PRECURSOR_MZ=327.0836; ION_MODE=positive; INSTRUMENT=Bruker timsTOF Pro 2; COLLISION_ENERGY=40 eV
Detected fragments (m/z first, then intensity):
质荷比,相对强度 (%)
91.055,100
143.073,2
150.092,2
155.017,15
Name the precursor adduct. [M+H]+. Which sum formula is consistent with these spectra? C14H18N2O3S2. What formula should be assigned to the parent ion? C14H19N2O3S2+. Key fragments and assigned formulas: 155.017 C7H7O2S+; 91.055 C7H7+. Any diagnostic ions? 91.055 = benzyl/tropylium. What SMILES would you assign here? Cc1cc(CSCc2cccc(S(=O)(=O)N(C)C)c2)no1.
